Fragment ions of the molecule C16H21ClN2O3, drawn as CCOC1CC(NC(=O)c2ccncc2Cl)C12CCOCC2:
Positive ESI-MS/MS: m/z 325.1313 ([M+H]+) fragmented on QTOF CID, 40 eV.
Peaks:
moz = { 93.0705, 113.0030, 114.0109, 119.0607, 128.0266, 139.9901, 155.0374, 157.0169, 183.0326 };
relInt = { 2, 6, 18, 100, 12, 11, 57, 19, 7 };
annotation = ["C7H9+", "", "C5H5ClN+", "C7H7N2+", "", "C6H3ClNO+", "C7H8ClN2+", "C6H6ClN2O+", "C8H8ClN2O+"]
